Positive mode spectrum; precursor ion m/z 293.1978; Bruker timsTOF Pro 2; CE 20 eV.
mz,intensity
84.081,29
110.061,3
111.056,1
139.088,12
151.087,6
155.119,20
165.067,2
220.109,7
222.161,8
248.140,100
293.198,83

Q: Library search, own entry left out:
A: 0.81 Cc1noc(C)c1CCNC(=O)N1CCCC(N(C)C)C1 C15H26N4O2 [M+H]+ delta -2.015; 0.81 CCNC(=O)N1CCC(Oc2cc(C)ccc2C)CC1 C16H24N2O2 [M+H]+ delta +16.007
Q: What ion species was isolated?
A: [M+H]+
Q: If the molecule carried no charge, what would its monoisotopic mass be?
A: 292.1899
Q: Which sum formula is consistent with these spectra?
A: C15H24N4O2
Q: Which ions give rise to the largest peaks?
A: 248.140 C13H18N3O2+; 155.119 C8H15N2O+; 84.081 C5H10N+
Q: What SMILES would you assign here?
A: CCNC(=O)N1CCC(Nc2cccc(OCC)n2)CC1
